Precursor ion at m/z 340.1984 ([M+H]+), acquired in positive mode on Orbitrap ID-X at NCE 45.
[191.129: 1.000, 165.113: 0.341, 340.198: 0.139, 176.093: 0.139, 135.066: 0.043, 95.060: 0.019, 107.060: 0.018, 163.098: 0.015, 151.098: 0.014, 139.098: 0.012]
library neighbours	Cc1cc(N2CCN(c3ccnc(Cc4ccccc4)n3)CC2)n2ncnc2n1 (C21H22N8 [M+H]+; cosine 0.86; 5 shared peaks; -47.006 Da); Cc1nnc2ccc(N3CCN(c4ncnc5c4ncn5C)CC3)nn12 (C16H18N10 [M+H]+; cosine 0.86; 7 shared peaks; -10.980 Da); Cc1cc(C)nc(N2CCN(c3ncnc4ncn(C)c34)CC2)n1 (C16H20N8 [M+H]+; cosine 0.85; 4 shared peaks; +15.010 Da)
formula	C16H21N9
rdbe	11
smiles	c1(N(C)C)cc(N2CCN(c3ccc4nnc(C)n4n3)CC2)ncn1
